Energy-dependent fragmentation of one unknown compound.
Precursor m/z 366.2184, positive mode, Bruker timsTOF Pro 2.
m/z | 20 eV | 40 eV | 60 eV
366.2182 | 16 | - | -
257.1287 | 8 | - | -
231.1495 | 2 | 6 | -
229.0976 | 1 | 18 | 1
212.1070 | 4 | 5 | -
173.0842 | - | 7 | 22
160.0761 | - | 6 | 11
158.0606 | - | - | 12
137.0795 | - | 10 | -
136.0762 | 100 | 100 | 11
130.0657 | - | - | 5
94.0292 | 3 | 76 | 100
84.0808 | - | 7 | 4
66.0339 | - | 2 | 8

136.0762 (C8H10NO+) dominates at low energy and 94.0292 (C5H4NO+) at high energy.
Question: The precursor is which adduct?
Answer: [M+H]+
Question: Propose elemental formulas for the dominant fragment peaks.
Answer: 229.0976 C13H13N2O2+, 173.0842 C11H11NO+, 160.0761 C10H10NO+, 158.0606 C10H8NO+, 136.0762 C8H10NO+, 94.0292 C5H4NO+
Question: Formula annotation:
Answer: C22H27N3O2
Question: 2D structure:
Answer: COc1ccc2[nH]cc(C3CCN(C(=O)c4cccn4C(C)C)CC3)c2c1
